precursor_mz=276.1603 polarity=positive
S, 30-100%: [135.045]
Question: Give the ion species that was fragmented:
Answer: [M+H]+
Question: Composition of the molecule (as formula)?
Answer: C16H21NO3
Question: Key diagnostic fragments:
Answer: 135.045 = methylenedioxybenzyl or methoxybenzoyl
Question: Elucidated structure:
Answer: N(Cc1ccc2c(c1)OCO2)C1C2CCOC2C1(C)C
Question: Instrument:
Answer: Bruker timsTOF Pro 2
Question: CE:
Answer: 20 eV
Question: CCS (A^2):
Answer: 166.1
